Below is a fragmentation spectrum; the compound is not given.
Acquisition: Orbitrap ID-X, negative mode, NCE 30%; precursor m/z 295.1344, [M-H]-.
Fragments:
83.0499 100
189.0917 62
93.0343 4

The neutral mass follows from [M-H]- as 295.1344 + 1.0073 = 296.1417 Da.
14 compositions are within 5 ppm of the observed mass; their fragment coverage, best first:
C19H20O3 +1.5 ppm, 100%
C16H21FO4 -2.4 ppm, 100%
C9H18F2N6O3 +2.8 ppm, 100%
Coverage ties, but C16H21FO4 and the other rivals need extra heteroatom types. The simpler C19H20O3 is right (+1.5 ppm; RDBE 10).
How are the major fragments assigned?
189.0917 C12H13O2-, loss of C7H6O
93.0343 C6H5O-, loss of C13H14O2
83.0499 C5H7O-, loss of C14H12O2
Confirmed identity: Platyphyllenone, C19H20O3, O=C(C=CCCc1ccc(O)cc1)CCc1ccc(O)cc1
To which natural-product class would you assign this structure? Shikimates and Phenylpropanoids / Diarylheptanoids
Which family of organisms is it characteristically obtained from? Betulaceae
